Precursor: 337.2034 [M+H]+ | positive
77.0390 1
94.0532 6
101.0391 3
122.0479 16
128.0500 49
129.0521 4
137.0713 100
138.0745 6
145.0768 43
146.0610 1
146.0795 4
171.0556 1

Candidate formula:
C20H24N4O
Interpreted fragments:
145.0768 C9H9N2+, 137.0713 C7H9N2O+, 128.0500 C9H6N+
Which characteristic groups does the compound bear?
amide; benzene ring; pyridine; pyrazole
Inferred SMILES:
CC(C)c1cc(C(=O)Nc2ccc3ccccc3n2)nn1C(C)(C)C
What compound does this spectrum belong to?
1-tert-butyl-5-(propan-2-yl)-N-(quinolin-2-yl)-1H-pyrazole-3-carboxamide
Instrument:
Bruker timsTOF Pro 2
Which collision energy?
60 eV
CCS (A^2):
187.5
